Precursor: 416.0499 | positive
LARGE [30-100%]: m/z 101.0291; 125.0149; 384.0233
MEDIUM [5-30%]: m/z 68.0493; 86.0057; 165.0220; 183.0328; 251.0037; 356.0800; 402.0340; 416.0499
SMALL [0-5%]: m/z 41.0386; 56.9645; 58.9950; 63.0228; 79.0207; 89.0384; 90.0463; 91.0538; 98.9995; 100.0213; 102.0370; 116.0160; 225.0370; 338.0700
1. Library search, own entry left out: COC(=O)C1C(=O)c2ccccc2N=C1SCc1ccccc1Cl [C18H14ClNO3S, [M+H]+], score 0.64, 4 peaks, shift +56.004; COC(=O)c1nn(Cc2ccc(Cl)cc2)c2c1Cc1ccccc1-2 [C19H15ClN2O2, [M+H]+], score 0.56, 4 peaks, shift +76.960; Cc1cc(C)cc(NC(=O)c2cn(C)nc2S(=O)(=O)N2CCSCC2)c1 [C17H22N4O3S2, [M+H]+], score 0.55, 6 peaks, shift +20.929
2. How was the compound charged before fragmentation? [M+H]+
3. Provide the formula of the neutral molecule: C16H18ClN3O4S2
4. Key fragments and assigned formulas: 384.0233 C15H15ClN3O3S2+; 125.0149 C7H6Cl+; 101.0291 C4H7NS+
5. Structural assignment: COC(=O)c1cn(Cc2ccc(Cl)cc2)nc1S(=O)(=O)N1CCSCC1
6. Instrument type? Orbitrap ID-X, MSn scans merged into one pseudo-MS2
7. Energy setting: NCE 15/20/40/60 merged
